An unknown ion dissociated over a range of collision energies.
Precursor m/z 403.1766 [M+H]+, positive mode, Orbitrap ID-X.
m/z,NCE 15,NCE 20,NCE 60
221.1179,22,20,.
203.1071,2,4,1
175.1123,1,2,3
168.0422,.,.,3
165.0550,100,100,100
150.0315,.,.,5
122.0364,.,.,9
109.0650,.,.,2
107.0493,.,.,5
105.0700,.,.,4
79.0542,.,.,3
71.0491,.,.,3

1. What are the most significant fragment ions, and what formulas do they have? 221.1179 C13H17O3+, 165.0550 C9H9O3+
2. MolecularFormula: C22H26O7
3. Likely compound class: Organoheterocyclic compounds / Azaphilones
4. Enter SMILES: CCCC1=CC2=C(CO1)C(=O)C(C)(O)C(OC(=O)c1c(C)cc(OC)cc1O)C2
